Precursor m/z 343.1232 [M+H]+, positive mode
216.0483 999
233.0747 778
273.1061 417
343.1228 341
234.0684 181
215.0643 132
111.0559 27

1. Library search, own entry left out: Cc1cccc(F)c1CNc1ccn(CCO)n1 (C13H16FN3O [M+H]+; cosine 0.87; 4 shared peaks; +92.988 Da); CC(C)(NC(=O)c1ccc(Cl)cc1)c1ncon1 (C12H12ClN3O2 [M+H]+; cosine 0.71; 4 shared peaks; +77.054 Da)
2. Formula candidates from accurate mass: C17H18N4O2S (+2.6 ppm), C14H22ClF3N2S (+4.4 ppm), C19H19ClN2O2 (+7.1 ppm); 79 CHNOPSFCl formulas within 10 ppm
3. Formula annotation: C17H18N4O2S
4. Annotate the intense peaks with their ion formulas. 273.1061 C15H17N2OS+; 233.0747 C12H13N2OS+; 216.0483 C12H10NOS+
5. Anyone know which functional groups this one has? amide, benzene ring, thiazole
6. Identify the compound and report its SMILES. Cc1ccc(Cc2nc(C(=O)NC(C)(C)c3ncon3)cs2)cc1
7. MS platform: Bruker timsTOF Pro 2
8. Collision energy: 20 eV
9. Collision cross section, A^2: 185.2
